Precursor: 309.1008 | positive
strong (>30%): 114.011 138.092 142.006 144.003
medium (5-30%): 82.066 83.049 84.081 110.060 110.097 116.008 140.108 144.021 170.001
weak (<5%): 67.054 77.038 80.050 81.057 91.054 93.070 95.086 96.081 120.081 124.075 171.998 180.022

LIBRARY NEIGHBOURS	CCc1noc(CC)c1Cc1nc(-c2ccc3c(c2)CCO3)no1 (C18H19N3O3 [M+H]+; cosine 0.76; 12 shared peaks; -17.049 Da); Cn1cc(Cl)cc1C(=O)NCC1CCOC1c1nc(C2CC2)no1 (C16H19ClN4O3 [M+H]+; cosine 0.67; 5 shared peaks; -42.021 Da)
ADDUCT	[M+H]+
NEUTRAL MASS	308.0928
FORMULA	C15H17ClN2O3
PRECURSOR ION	C15H18ClN2O3+
FRAGMENTS	142.006 C6H5ClNO+; 138.092 C8H12NO+; 114.011 C5H5ClN+; 84.081 C5H10N+; 82.066 C5H8N+
SMILES	CCc1noc(CC)c1CC(=O)Nc1cccc(Cl)c1O
NAME	N-(3-chloro-2-hydroxyphenyl)-2-(3,5-diethyl-1,2-oxazol-4-yl)acetamide
INSTRUMENT	Bruker timsTOF Pro 2
COLLISION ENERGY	40 eV
CCS	176.5
